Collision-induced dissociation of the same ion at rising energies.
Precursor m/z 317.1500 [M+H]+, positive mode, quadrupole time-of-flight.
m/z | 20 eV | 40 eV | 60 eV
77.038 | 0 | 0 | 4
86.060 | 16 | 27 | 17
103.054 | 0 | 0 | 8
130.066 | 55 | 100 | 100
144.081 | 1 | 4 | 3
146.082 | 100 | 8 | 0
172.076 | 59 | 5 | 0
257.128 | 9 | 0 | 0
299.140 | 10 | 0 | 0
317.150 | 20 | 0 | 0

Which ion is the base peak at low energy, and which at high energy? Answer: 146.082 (C6H12NO3+) and 130.066 (C9H8N+), respectively.
1. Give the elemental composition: C17H20N2O4
2. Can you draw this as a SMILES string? C1OCCN(C(=O)CCc2ccc3[nH]ccc3c2)C1CC(=O)O
